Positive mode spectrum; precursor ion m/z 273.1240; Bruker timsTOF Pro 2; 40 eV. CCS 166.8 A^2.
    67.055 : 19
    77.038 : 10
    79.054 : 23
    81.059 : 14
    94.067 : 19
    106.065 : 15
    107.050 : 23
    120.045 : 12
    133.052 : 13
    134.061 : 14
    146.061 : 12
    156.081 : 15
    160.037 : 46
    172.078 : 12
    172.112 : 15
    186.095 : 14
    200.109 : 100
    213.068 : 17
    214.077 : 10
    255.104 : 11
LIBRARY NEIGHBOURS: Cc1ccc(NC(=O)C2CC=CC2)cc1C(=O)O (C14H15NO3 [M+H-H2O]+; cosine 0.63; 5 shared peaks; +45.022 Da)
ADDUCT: [M+H]+
FORMULA: C15H16N2O3
FRAGMENTS: 213.068 C12H9N2O2+; 200.109 C13H14NO+; 172.112 C12H14N+; 107.050 C7H7O+; 106.065 C7H8N+; 94.067 C6H8N+; 79.054 C6H7+; 67.055 C5H7+
SMILES: Cc1ccc(C(=O)O)cc1NC(=O)C1(C#N)CCCC1
